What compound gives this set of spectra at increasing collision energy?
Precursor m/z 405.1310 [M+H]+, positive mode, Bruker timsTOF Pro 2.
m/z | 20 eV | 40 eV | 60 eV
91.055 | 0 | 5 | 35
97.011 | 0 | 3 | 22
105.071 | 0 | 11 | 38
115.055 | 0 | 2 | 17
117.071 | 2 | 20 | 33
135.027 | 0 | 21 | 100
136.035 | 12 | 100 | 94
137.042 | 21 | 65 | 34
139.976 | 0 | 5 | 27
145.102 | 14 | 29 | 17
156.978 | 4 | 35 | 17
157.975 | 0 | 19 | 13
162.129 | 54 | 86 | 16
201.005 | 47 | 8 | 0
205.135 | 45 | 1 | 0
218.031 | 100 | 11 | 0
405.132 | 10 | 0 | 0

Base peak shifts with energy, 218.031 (C8H12NO2S2+) first, then 135.027 (C8H7S+) at the top of the ramp.
1. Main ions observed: 218.031 C8H12NO2S2+; 205.135 C12H17N2O+; 201.005 C8H9O2S2+; 162.129 C11H16N+; 157.975 C5H4NOS2+; 156.978 C6H5OS2+; 145.102 C11H13+; 139.976 C6H4S2+
2. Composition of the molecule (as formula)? C20H24N2O3S2
3. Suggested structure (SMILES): Cc1ccccc1C1(CNC(=O)NC2CC(C)S(=O)(=O)c3sccc32)CC1
